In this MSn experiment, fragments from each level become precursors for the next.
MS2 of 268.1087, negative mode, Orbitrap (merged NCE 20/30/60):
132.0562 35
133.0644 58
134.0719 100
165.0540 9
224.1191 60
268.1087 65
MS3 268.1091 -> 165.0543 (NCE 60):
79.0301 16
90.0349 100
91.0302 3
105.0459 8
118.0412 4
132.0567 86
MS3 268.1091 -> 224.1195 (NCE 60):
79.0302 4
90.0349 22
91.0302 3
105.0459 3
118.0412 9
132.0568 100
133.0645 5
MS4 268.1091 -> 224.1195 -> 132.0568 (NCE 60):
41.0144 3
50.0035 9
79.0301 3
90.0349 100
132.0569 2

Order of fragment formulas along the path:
C15H14N3O2- -(CO2)-> C14H14N3- -(C7H8)-> C7H6N3-
Q: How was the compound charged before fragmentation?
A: [M-H]-
Q: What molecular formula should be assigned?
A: C15H15N3O2
Q: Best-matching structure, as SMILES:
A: O=C(O)c1cccc(CNc2ncnc3c2CCC3)c1
